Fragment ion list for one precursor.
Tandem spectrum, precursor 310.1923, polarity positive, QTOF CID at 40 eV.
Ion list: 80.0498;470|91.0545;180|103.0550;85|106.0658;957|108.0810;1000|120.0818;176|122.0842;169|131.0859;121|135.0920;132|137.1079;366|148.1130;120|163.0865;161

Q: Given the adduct [M+H]+, what is the neutral mass? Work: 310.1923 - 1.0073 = 309.1850 Da.
Formula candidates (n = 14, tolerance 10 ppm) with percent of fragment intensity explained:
C16H24FN3O2 -0.7 ppm, 100%
C19H23N3O +2.9 ppm, 100%
C12H20FN9 +7.9 ppm, 100%
The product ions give C19H23N3O and C12H20FN9 the same support; formula: C19H23N3O (+2.9 ppm, RDBE 10).
The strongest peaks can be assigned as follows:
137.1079 C8H13N2+, loss of C11H11NO
108.0810 C7H10N+, loss of C12H14N2O
106.0658 C7H8N+, loss of C12H16N2O
91.0545 C7H7+, loss of C12H17N3O
80.0498 C5H6N+, loss of C14H18N2O
Annotated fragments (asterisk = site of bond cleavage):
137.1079 *N(C)C(C)c1cccnc1
108.0810 *C(C)c1cccnc1
106.0658 *C(C)c1cccnc1
80.0498 *c1cccnc1
The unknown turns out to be 1-methyl-3-[(1-phenylcyclopropyl)methyl]-1-[1-(pyridin-3-yl)ethyl]urea; its formula is C19H23N3O and its SMILES is CC(c1cccnc1)N(C)C(=O)NCC1(c2ccccc2)CC1.
